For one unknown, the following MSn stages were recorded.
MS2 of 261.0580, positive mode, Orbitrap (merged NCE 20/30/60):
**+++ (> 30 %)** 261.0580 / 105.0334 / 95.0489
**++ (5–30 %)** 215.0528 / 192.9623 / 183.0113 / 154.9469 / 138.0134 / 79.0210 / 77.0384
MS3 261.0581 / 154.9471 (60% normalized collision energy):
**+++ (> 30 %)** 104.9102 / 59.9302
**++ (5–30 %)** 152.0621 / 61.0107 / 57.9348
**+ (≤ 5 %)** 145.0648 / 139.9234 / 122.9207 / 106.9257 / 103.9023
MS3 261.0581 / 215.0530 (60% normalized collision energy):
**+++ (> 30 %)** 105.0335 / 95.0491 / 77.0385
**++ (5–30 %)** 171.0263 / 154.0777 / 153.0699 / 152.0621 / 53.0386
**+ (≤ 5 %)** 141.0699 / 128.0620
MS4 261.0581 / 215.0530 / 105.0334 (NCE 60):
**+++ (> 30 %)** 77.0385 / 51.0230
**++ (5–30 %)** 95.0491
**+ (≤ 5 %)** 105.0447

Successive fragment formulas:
C14H13O3S+, minus CH2O2 gives C13H11OS+, minus C6H6S gives C7H5O+
1. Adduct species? [M+H]+
2. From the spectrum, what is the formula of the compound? C14H12O3S
3. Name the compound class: Organic oxygen compounds > Organooxygen compounds > Carbonyl compounds
4. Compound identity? tiaprofenic acid
5. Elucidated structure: CC(C(=O)O)c1ccc(C(=O)c2ccccc2)s1
